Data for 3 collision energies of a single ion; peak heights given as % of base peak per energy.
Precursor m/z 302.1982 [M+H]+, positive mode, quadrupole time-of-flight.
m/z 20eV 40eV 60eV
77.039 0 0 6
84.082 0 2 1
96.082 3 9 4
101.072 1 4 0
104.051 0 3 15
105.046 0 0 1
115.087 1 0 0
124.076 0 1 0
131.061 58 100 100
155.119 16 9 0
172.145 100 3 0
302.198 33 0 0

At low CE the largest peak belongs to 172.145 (C8H18N3O+); by high CE, 131.061 (C8H7N2+) is largest.
List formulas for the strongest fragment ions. 172.145 C8H18N3O+, 155.119 C8H15N2O+, 131.061 C8H7N2+, 104.051 C7H6N+. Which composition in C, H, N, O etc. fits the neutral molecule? C16H23N5O. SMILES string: CNC(=O)CN1CCC(NCc2ccc3[nH]cnc3c2)CC1.
